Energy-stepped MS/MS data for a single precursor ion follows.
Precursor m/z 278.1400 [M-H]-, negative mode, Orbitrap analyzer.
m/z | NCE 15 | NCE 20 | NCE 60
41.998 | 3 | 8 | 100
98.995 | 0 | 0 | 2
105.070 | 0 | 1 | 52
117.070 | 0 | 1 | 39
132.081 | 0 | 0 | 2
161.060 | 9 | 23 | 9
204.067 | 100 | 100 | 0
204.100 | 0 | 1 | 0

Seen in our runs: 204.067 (C11H10NO3-) tops the low-energy scan, 41.998 (CNO-) tops the high-energy scan.
Dominant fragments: 204.067 C11H10NO3-; 161.060 C10H9O2-; 117.070 C9H9-; 105.070 C8H9-; 41.998 CNO-
Formula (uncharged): C15H21NO4
Structure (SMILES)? Cc1cccc(CC(NC(=O)OC(C)(C)C)C(=O)O)c1
